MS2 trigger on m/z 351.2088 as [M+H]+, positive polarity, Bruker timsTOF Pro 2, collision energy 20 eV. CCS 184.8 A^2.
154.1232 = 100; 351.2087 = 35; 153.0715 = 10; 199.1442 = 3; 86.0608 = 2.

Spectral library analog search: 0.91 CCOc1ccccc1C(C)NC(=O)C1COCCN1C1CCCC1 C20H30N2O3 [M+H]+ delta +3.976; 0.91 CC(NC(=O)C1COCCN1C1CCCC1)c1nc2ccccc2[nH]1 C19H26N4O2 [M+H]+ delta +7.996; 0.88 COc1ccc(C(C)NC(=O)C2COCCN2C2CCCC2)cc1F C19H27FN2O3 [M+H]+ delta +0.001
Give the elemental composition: C19H27FN2O3
Molecular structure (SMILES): c1ccc(F)c(C(C)NC(=O)C2COCCN2CC2CCC2)c1OC
